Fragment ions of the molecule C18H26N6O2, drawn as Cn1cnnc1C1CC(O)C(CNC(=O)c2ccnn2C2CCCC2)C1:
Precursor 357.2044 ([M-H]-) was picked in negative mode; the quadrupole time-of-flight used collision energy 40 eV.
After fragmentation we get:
{"peak_mz": [67.030,94.041,108.082,120.058,133.064,135.091,178.098,221.103,289.142,357.204],
 "intensity": [448,45,403,35,49,22,189,23,999,525]}
Collision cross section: 200.9
